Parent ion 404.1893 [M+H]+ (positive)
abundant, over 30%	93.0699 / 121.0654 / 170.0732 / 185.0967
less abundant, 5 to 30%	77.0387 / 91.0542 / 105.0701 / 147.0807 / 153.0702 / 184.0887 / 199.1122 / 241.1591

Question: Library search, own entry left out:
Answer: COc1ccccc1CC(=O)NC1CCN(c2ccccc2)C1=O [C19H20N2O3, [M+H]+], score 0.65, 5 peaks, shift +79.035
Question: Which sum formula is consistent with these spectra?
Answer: C22H29NO4S
Question: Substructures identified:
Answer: amide; sulfone; methoxy; benzene ring
Question: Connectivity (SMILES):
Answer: COc1ccc(C23CC4CC(CC(C(=O)NC5CCS(=O)(=O)C5)(C4)C2)C3)cc1
Question: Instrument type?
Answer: Bruker timsTOF Pro 2
Question: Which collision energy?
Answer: 60 eV
Question: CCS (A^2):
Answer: 201.7
